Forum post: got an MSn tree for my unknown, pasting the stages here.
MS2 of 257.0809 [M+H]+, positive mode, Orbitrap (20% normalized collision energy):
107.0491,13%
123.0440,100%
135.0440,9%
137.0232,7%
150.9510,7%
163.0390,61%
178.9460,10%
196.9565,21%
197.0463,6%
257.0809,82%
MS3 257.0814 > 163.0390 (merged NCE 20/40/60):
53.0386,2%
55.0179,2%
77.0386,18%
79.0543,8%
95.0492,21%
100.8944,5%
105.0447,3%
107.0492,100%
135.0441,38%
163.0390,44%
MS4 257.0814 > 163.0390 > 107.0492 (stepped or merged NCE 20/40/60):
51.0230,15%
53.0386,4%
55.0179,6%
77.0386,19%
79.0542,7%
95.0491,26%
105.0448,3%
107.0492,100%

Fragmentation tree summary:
C15H13O4+ -(C6H6O)-> C9H7O3+ -(C2O2)-> C7H7O+
Formula: C15H12O4
Class: Isoflavans
Smiles: O=C1c2ccc(O)cc2OCC1c1ccc(O)cc1
Name: s-dihydrodaidzein
